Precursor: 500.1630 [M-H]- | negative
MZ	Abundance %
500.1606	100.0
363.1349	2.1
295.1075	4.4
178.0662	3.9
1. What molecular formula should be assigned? C28H24FN3O5
2. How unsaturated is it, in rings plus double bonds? 18
3. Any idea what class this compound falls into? Ethers
4. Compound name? Cabozantinib
5. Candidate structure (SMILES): n1ccc(Oc2ccc(NC(=O)C3(C(=O)Nc4ccc(F)cc4)CC3)cc2)c2cc(OC)c(OC)cc12
6. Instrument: Orbitrap ID-X
7. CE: NCE 20%
